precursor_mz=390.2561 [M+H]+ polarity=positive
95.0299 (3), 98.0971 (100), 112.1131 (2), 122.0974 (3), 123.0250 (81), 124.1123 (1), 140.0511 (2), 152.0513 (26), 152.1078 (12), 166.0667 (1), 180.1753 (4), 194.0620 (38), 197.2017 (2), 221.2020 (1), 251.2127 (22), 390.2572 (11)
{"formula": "C22H32FN3O2", "fragments": "194.0620 C10H9FNO2+; 180.1753 C12H22N+; 152.0513 C8H7FNO+; 123.0250 C7H4FO+; 98.0971 C6H12N+; 95.0299 C6H4F+", "smiles": "O=C(NCCC(=O)N1CCC(CN2CCCCCC2)CC1)c1ccc(F)cc1", "instrument": "Bruker timsTOF Pro 2", "collision_energy": "40 eV", "ccs": "188.0"}
